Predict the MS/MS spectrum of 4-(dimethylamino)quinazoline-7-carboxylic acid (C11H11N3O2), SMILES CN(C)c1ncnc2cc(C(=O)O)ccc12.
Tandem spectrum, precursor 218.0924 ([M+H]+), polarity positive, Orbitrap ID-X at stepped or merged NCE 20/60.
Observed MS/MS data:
m/z: 44.0495 | ab: 33
m/z: 129.0446 | ab: 44
m/z: 131.0603 | ab: 50
m/z: 145.0396 | ab: 21
m/z: 162.0423 | ab: 101
m/z: 172.0869 | ab: 25
m/z: 174.0424 | ab: 28
m/z: 175.0502 | ab: 182
m/z: 177.0658 | ab: 35
m/z: 202.0610 | ab: 32
m/z: 218.0922 | ab: 1000
